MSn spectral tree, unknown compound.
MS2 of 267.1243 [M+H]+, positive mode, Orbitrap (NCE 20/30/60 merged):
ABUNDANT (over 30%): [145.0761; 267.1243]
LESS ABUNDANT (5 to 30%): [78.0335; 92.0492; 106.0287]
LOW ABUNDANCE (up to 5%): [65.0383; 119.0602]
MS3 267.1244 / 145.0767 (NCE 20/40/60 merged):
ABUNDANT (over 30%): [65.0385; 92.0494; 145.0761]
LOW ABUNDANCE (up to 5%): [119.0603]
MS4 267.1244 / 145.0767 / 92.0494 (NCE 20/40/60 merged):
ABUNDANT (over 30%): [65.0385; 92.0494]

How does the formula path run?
C15H15N4O+, minus C6H6N2O gives C9H9N2+, minus C3H3N gives C6H6N+
What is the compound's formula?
C15H14N4O
Output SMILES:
CC(NC(=O)c1cccnc1)c1nc2ccccc2[nH]1
